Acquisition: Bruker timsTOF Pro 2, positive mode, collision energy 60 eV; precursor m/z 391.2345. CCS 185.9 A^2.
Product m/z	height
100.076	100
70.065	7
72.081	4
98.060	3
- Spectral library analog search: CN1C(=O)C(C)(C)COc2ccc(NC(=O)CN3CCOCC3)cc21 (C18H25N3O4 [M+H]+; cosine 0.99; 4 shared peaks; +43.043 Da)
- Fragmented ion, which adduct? [M+H]+
- Possible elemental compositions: C20H30N4O4 (+1.3 ppm), C15H31ClN8O2 (+3.5 ppm), C19H33F2N2O2P (+6.3 ppm), C18H35F4O2P (-9.9 ppm); 48 CHNOPSFCl formulas within 10 ppm
- What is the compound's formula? C20H30N4O4
- Which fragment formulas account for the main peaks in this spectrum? 100.076 C5H10NO+; 72.081 C4H10N+; 70.065 C4H8N+
- Which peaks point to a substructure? 100.076 = methylene-morpholinium
- Structure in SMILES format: COc1ccc(NC(=O)C(C)N2CCN(C(=O)CN3CCOCC3)CC2)cc1
